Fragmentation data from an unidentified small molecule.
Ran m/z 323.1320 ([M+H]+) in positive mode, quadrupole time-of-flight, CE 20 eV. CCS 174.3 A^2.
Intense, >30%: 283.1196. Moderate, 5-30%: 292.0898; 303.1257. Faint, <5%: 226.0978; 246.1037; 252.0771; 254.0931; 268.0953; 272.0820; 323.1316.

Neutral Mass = 322.1241
Precursor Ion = C15H17F2N4O2+
Fragments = 303.1257 C15H16FN4O2+, 292.0898 C14H12F2N3O2+, 283.1196 C15H15N4O2+
Neutral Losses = FH (hydrogen fluoride) to 303.1257, CH5N (methylamine) to 292.0898
Formula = C15H16F2N4O2
Rdbe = 9
Groups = amide; benzene ring; pyrazole
Smiles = CNC(=O)c1ccc(C)c(NC(=O)c2cn(C)nc2C(F)F)c1
